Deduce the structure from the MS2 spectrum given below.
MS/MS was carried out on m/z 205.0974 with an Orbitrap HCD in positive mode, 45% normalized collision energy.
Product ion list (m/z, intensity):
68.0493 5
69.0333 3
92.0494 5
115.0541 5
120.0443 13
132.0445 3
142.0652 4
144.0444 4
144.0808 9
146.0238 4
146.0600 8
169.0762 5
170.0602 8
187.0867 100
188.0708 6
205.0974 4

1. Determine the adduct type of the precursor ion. [M+H]+
2. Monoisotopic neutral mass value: 204.0899
3. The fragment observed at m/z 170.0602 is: C11H8NO+
4. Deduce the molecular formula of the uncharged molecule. C11H12N2O2
5. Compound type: Organoheterocyclic compounds > Diazanaphthalenes
6. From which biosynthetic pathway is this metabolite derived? Alkaloids; Anthranilic acid alkaloids; Quinazoline alkaloids
7. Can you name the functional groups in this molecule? phenol; alcohol; benzene ring; pyrimidine
8. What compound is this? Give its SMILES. OCCCc1nc(O)c2ccccc2n1
9. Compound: Pegamine
